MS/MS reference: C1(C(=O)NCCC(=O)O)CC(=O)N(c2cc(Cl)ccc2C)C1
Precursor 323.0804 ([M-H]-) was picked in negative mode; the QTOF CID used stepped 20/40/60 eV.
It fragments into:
70.030 (3)
98.025 (100)
110.025 (42)
140.027 (20)
170.046 (21)
182.046 (57)
251.060 (18)
323.082 (46)
CCS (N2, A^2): 182.0
